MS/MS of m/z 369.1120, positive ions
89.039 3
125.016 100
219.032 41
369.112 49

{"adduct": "[M+H]+", "formula": "C19H17ClN4O2", "fragments": "219.032 C11H8ClN2O+; 125.016 C7H6Cl+", "diagnostic_ions": "125.016 = chlorobenzyl", "smiles": "c12nc(C)ccc1N(C(=O)c1cnn(Cc3ccccc3Cl)c1)CCO2", "name": "1-[(2-chlorophenyl)methyl]-4-{6-methyl-1H,2H,3H-pyrido[2,3-b][1,4]oxazine-1-carbonyl}-1H-pyrazole", "instrument": "Bruker timsTOF Pro 2", "collision_energy": "20/40/60 eV combined", "ccs": "190.9"}
